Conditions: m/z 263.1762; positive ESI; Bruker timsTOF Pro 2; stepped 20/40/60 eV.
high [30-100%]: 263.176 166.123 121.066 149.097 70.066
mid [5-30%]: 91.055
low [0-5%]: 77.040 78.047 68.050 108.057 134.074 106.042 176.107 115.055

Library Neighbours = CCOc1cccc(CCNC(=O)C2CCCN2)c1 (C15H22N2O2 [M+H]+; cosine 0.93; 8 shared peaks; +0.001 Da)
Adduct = [M+H]+
Neutral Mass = 262.1681
Formula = C15H22N2O2
Precursor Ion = C15H23N2O2+
Fragments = 166.123 C10H16NO+; 149.097 C10H13O+; 121.066 C8H9O+
Diagnostic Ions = 91.055 = benzyl/tropylium; 77.040 = phenyl; 70.066 = pyrrolinium (proline/pyrrolidine immonium)
Groups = amide, methoxy, secondary amine, benzene ring, pyrrolidine
Smiles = COc1cccc(CC(C)NC(=O)C2CCCN2)c1
